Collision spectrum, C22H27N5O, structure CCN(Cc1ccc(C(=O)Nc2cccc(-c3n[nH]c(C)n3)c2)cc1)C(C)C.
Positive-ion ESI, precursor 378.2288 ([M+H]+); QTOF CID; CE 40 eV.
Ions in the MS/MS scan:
m/z, INTENSITY
291.125, 100
289.109, 2
275.091, 5
273.112, 4
263.128, 77
262.122, 31
250.097, 7
237.103, 13
236.119, 3
118.042, 31
90.047, 6
86.097, 3
CCS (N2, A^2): 188.0
